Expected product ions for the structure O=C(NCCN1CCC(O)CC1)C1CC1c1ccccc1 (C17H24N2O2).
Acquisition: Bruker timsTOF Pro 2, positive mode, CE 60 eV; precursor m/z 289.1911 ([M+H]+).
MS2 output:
77.0392,4 <C6H5+>
91.0549,38 <C7H7+>
115.0546,87 <C9H7+>
117.0702,77 <C9H9+>
127.0548,100 <C10H7+>
143.0732,4 <C10H9N+>
145.0652,7 <C10H9O+>
155.0607,5
